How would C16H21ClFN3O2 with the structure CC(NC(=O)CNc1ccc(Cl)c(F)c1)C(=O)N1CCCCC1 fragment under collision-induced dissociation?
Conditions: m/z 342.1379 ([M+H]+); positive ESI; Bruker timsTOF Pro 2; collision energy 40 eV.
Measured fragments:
86.0966 100
157.1344 8
158.0173 77
Collision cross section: 180.7
